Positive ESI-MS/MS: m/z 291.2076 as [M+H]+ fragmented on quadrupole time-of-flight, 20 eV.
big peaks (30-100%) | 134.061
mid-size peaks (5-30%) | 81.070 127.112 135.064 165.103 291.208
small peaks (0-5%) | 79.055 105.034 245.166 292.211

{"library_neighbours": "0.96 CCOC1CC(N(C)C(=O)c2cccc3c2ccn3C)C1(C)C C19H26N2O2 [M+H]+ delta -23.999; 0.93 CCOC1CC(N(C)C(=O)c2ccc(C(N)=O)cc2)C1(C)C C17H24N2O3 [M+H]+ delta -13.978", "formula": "C17H26N2O2", "smiles": "CCOC1CC(N(C)C(=O)c2ccc(CN)cc2)C1(C)C", "name": "4-(aminomethyl)-N-(3-ethoxy-2,2-dimethylcyclobutyl)-N-methylbenzamide"}
